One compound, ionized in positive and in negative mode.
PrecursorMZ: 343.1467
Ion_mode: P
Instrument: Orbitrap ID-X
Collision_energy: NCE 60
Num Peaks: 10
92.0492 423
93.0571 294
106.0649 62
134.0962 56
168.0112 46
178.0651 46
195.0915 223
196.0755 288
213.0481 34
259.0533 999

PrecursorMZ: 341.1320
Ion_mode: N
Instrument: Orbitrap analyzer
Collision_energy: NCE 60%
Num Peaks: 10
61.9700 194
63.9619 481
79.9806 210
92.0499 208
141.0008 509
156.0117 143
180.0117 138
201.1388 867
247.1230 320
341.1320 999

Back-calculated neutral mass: 342.1394 from 343.1467 as [M+H]+; 342.1393 from 341.1320 as [M-H]-.
Q: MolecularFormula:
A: C19H22N2O2S
Q: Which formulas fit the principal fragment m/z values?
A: from the [M-H]- precursor, 201.1388 C13H17N2-; 141.0008 C6H5O2S-; 63.9619 O2S-; 61.9700 NOS-
Q: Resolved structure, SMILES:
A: CC(C)c1cccc(C(C)C)c1NC1=NS(=O)(=O)c2ccccc21
